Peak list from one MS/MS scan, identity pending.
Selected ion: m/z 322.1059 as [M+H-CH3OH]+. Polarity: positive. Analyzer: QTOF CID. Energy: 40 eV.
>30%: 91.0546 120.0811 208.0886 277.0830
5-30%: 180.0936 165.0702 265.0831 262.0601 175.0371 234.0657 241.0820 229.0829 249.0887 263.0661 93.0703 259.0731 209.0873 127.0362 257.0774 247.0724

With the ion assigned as [M+H-CH3OH]+, the free molecule has mass 322.1059 + 31.0189 = 353.1248.
Accurate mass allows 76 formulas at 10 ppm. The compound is C18H18F3NO3 (+2.7 ppm, 9 rings plus double bonds).
Assign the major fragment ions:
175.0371 C8H6F3O+, loss of C9H9NO
120.0811 C8H10N+, loss of C9H5F3O2
93.0703 C7H9+, loss of C10H6F3NO2
91.0546 C7H7+, loss of C10H8F3NO2; benzyl/tropylium
Fragment-to-structure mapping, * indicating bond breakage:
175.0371 *COc1ccc(C(F)(F)F)cc1
120.0811 *Cc1cccc(CN*)c1
In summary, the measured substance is COCc1cccc(CNC(=O)COc2ccc(C(F)(F)F)cc2)c1, of composition C18H18F3NO3.
